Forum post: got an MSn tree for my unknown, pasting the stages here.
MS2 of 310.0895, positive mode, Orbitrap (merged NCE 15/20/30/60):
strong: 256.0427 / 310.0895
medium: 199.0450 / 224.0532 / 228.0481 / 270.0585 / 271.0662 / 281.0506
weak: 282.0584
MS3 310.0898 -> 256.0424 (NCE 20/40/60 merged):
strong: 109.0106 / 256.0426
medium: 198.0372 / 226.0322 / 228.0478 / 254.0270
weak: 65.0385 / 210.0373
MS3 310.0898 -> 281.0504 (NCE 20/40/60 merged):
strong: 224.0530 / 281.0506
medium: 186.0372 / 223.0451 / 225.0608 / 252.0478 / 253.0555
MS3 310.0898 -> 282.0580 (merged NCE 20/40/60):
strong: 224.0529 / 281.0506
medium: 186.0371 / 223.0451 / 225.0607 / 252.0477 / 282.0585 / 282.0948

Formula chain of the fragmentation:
C18H16NO2S+ -(C4H6)-> C14H10NO2S+
C18H16NO2S+ -(C2H5)-> C16H11NO2S+
C18H16NO2S+ -(C2H4)-> C16H12NO2S+
The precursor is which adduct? [M+H]+. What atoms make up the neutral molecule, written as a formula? C18H15NO2S. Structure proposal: c1cccc2sc(-c3ccc(OCC#C)c(OCC)c3)nc12.
